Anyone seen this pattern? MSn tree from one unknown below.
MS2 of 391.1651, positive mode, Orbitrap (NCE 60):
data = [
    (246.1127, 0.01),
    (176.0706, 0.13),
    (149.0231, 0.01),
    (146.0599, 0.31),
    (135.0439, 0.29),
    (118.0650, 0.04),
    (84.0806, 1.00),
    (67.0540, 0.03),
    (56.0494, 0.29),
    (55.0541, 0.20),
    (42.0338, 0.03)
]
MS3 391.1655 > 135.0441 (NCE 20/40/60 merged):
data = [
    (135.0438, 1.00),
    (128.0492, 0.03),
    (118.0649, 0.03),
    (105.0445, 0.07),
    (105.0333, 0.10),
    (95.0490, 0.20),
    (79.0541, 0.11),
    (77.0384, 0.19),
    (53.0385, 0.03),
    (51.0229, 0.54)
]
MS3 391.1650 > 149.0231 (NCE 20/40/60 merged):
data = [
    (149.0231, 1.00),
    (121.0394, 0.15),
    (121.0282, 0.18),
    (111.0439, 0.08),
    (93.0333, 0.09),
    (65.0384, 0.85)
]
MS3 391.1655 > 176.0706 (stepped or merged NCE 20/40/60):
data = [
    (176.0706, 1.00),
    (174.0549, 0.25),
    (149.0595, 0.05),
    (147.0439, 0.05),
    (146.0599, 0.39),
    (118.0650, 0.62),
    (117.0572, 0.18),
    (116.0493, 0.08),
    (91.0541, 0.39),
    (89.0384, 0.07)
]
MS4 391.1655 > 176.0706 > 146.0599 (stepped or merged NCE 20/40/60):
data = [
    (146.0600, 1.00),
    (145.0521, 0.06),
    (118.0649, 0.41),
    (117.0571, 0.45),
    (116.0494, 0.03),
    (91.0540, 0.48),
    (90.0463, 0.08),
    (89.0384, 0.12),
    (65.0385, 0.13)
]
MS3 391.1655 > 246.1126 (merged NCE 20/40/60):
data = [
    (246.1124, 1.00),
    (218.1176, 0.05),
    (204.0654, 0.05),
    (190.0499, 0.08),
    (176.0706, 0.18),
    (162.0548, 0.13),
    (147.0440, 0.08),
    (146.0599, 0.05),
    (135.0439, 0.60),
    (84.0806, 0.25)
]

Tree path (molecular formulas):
C23H23N2O4+ -(C15H16N2O2)-> C8H7O2+
C23H23N2O4+ -(C15H18N2O)-> C8H5O3+
C23H23N2O4+ -(C13H13NO2)-> C10H10NO2+ -(CH2O)-> C9H8NO+
C23H23N2O4+ -(C9H7NO)-> C14H16NO3+
1. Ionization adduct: [M+H]+
2. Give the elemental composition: C23H22N2O4
3. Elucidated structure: O=C(Cc1ccc2c(c1)OCO2)N1CCC(Oc2cccc3cccnc23)CC1
